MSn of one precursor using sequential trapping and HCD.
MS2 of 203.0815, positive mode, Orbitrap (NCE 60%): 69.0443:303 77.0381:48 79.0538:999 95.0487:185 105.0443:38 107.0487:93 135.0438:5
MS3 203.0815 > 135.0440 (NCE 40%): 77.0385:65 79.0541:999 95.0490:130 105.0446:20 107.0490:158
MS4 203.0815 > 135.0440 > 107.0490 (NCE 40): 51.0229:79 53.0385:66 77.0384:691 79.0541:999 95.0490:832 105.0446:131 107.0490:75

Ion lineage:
C11H11N2O2+ -(C3H4N2)-> C8H7O2+ -(CO)-> C7H7O+
{"adduct": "[M+H]+", "formula": "C11H10N2O2", "smiles": "c1ccnn1C(C(=O)O)c1ccccc1"}
